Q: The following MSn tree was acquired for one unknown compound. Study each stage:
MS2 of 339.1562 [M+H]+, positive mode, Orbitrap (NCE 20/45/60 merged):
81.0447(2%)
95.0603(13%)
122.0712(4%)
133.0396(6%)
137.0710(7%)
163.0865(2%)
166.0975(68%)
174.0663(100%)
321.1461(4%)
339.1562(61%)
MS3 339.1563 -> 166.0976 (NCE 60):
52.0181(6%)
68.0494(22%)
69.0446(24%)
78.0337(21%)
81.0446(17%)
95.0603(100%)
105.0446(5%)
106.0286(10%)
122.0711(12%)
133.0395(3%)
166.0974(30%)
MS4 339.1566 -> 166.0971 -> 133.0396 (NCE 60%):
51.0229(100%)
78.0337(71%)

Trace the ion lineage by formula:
C17H19N6O2+ -(C9H7N3O)-> C8H12N3O+ -(CH7N)-> C7H5N2O+
Question: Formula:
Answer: C17H18N6O2
Question: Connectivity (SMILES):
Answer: Cc1nc2ccc(NC(=O)c3cc(N4CCOCC4)ncn3)cc2[nH]1
